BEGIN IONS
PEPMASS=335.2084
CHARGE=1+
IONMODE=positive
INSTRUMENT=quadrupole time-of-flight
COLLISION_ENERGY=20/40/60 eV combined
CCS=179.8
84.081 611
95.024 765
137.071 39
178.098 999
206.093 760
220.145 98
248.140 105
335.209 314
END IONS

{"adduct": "[M+H]+", "formula": "C17H26N4O3", "name": "4-{1-[1-(propan-2-yl)-1H-pyrazole-5-carbonyl]piperidine-2-carbonyl}morpholine", "smiles": "CC(C)n1nccc1C(=O)N1CCCCC1C(=O)N1CCOCC1"}
